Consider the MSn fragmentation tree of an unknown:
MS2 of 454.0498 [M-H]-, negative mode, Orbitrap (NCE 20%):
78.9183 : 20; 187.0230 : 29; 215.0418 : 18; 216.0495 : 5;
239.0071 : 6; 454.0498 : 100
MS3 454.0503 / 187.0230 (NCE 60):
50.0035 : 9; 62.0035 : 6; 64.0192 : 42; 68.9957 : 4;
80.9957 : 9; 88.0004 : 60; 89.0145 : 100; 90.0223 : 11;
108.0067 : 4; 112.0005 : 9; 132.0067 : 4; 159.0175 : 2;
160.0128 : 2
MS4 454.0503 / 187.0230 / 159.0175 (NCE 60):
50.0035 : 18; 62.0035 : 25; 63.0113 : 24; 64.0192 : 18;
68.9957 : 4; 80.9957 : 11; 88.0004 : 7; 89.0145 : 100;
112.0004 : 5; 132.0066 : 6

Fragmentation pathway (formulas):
C18H16BrF3N5O-, minus C12H14BrNO gives C6H2F3N4-, minus N2 gives C6H2F3N2-
Which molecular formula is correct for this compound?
C18H17BrF3N5O
Suggested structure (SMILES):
FC(F)(F)c1nnc2ccc(NCC3(c4cccc(Br)c4)CCOCC3)nn12
